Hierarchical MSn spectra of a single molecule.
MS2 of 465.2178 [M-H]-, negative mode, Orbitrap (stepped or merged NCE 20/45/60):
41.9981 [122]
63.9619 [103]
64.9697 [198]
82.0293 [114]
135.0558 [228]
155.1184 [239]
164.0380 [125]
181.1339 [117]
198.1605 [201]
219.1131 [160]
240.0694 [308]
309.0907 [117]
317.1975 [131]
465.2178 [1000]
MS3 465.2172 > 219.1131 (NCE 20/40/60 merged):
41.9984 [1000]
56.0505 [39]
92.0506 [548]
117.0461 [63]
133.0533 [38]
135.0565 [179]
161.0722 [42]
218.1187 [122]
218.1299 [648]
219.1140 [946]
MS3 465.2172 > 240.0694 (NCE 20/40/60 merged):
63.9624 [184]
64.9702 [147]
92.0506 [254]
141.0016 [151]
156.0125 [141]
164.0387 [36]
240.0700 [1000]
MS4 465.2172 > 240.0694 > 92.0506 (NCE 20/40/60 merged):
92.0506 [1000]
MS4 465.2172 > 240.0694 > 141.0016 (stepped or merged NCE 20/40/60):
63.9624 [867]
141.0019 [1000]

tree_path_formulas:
C22H33N4O5S- -(C11H19N3O2)-> C11H14NO3S- -(C5H8O3S)-> C6H6N-
C22H33N4O5S- -(C11H19N3O2)-> C11H14NO3S- -(C5H9NO)-> C6H5O2S-
FORMULA	C22H34N4O5S
SMILES	CCC(C)NC(=O)CN1CCN(C(=O)c2ccc(S(=O)(=O)NCC3CCCO3)cc2)CC1
